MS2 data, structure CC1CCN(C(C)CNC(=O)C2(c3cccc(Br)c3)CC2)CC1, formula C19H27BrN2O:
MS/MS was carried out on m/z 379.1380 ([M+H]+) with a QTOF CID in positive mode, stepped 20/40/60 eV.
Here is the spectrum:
116.0631:100[C9H8+] 379.1389:35[C19H28BrN2O+] 280.0334:24[C13H15BrNO+] 115.0553:11[C9H7+] 194.9810:11[C9H8Br+] 100.1129:4[C6H14N+] 222.9760:3[C10H8BrO+] 140.1443:3[C9H18N+]
CCS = 189.1
